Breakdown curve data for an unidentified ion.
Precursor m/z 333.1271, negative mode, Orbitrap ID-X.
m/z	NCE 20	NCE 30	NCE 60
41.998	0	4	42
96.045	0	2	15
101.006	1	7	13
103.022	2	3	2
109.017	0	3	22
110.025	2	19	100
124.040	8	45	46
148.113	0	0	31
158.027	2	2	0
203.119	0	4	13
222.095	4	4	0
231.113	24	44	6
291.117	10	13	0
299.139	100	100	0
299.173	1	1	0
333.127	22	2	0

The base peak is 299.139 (C17H19N2O3-) when the collision energy is low and 110.025 (C5H4NO2-) when it is high.
How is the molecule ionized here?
[M-H]-
For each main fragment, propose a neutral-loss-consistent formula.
299.139 C17H19N2O3-; 291.117 C15H19N2O2S-; 231.113 C13H15N2O2-; 203.119 C12H15N2O-; 148.113 C10H14N-; 124.040 C6H6NO2-; 110.025 C5H4NO2-; 109.017 C5H3NO2-
Which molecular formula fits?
C17H22N2O3S
Candidate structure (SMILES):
CCCCc1ccc(NC(=O)CN2C(=O)CSC(C)C2=O)cc1
State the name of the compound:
N-(4-butylphenyl)-2-(2-methyl-3,5-dioxothiomorpholin-4-yl)acetamide
